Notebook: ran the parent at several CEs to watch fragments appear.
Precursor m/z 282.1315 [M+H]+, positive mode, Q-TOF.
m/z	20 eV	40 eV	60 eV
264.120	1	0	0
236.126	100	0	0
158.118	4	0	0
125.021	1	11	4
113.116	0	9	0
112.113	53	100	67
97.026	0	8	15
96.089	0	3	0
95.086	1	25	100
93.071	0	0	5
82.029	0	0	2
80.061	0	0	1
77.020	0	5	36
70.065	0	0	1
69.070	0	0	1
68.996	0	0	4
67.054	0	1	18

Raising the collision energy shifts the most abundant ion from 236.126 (C11H17F3NO+) to 95.086 (C7H11+).
Determine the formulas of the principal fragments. 236.126 C11H17F3NO+; 125.021 C4H4F3O+; 112.113 C7H14N+; 97.026 C3H4F3+; 95.086 C7H11+; 77.020 C3H3F2+; 67.054 C5H7+
Anyone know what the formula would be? C12H18F3NO3
SMILES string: CC1CCC(NC(=O)CCC(F)(F)F)(C(=O)O)CC1
Name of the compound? 4-methyl-1-(4,4,4-trifluorobutanamido)cyclohexane-1-carboxylic acid
